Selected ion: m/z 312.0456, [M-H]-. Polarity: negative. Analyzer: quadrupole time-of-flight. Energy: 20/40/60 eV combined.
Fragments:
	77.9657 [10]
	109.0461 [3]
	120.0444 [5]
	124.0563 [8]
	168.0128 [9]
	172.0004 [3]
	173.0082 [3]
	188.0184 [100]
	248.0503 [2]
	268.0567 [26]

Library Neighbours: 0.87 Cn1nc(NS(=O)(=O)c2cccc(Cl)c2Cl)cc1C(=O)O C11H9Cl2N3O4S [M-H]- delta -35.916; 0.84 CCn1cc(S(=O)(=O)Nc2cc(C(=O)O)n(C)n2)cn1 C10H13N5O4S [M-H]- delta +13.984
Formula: C12H12FN3O4S
Fragments: 268.0567 C11H11FN3O2S-; 188.0184 C7H7FNO2S-; 173.0082 C7H6FO2S-; 168.0128 C7H6NO2S-; 77.9657 NO2S-
Neutral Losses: CO2 (carbon dioxide) to 268.0567
Groups: carboxylic acid, sulfonamide, benzene ring, pyrazole, aryl fluoride
Smiles: c1(C(=O)O)cc(NS(=O)(=O)c2cccc(C)c2F)nn1C
